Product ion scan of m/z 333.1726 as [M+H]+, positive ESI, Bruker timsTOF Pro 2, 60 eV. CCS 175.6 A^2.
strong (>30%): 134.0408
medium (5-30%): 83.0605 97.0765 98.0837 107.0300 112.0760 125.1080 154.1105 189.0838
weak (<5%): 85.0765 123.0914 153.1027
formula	C17H21FN4O2
rdbe	9
groups	amide; tertiary amine; nitrile; benzene ring; piperazine; aryl fluoride
smiles	N#Cc1cccc(CN2CCN(C3(C(N)=O)CCOC3)CC2)c1F
name	3-{4-[(3-cyano-2-fluorophenyl)methyl]piperazin-1-yl}oxolane-3-carboxamide
